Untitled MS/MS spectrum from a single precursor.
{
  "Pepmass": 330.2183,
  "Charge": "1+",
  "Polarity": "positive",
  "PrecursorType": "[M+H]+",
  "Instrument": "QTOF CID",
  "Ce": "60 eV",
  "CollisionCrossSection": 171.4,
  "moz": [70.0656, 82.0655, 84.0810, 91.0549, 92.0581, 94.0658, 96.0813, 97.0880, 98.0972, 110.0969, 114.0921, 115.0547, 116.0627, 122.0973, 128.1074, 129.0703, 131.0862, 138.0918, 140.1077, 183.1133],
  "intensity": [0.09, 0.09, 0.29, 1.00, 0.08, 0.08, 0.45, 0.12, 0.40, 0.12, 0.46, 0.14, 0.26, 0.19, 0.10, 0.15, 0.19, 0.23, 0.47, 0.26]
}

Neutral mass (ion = [M+H]+): 330.2183 - 1.0073 = 329.2110 Da.
19 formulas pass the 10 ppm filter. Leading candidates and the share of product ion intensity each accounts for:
C16H28FN3O3 -1.4 ppm, 89%
C19H27N3O2 +2.1 ppm, 98%
C12H24FN9O +6.8 ppm, 86%
The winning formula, C19H27N3O2, shows a +2.1 ppm deviation and RDBE 8.
Can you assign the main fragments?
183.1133 C9H15N2O2+, loss of C10H13N
140.1077 C8H14NO+, loss of C11H14N2O
114.0921 C6H12NO+, loss of C13H16N2O
98.0972 C6H12N+, loss of C13H16N2O2
96.0813 C6H10N+, loss of C13H18N2O2
91.0549 C7H7+, loss of C12H21N3O2; benzyl/tropylium
84.0810 C5H10N+, loss of C14H18N2O2
Fragment-to-structure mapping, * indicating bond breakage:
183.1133 *C(=O)NCC1CN2CCCC2CO1
140.1077 *CC1CN2CCCC2CO1
114.0921 *CN1CCCC1CO*
98.0972 *CC1CCCN1C*
Candidate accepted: c1cccc(C2CC2CNC(=O)NCC2CN3CCCC3CO2)c1, C19H27N3O2.
